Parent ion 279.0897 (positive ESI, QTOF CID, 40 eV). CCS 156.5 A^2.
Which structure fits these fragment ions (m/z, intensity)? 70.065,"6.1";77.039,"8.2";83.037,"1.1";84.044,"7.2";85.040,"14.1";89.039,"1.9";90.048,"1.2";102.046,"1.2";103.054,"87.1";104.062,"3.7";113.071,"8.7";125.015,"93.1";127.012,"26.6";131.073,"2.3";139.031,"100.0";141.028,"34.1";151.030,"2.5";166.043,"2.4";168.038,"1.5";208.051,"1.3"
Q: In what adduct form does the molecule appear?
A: [M+H-CH3OH]+
Q: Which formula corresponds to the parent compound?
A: C15H19ClN2O3
Q: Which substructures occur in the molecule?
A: amide; methoxy; carbamate; benzene ring; pyrrolidine; aryl chloride
Q: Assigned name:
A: methyl 3-[3-(3-chlorophenyl)propanamido]pyrrolidine-1-carboxylate
Q: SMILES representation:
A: COC(=O)N1CCC(NC(=O)CCc2cccc(Cl)c2)C1
